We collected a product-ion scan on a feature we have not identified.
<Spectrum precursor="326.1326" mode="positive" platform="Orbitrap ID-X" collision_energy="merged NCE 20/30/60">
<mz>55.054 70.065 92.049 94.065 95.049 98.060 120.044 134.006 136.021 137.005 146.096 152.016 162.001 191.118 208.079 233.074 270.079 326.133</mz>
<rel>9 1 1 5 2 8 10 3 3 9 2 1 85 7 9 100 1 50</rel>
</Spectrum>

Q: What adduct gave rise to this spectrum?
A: [M+H]+
Q: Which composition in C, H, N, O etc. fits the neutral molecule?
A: C18H19N3OS
Q: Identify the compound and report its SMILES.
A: O=C(c1ccc(NC(=S)Nc2ccccc2)cc1)N1CCCC1
